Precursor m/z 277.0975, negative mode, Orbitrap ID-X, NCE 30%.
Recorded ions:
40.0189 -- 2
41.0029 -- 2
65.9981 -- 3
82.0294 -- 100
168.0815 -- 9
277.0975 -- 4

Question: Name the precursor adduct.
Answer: [M-H]-
Question: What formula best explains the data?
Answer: C17H14N2O2
Question: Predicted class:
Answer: Benzene and substituted derivatives / Biphenyls and derivatives
Question: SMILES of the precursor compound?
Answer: CC(O)=C(C#N)C(=O)Nc1ccc(-c2ccccc2)cc1
Question: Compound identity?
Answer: hDHODH-IN-1
